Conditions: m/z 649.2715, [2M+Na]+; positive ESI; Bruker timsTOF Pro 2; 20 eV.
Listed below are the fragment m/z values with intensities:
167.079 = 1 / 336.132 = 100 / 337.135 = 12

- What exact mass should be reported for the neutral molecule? 313.1426
- Precursor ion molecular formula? C34H38N6NaO6+
- Peak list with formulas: 336.132 C17H19N3NaO3+
- What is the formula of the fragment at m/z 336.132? C17H19N3NaO3+
- What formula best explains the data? C17H19N3O3
- Rings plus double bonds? 10
- Substructure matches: amide, methoxy, benzene ring, pyrrolidine
- Predicted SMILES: COC1CC(C(N)=O)N(C(=O)c2ccc(-c3ccccc3)[nH]2)C1
